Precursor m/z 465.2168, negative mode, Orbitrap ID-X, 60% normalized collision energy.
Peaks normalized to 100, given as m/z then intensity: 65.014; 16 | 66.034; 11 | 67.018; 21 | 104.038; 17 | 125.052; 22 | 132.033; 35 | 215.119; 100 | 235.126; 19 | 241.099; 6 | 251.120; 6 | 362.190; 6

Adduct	[M-H]-
Formula	C23H27FN8O2
Smiles	O=C(Nc1ccc(F)c(NC(=O)C2CCCCC2)c1)C1CCN(c2ccc3nnnn3n2)CC1
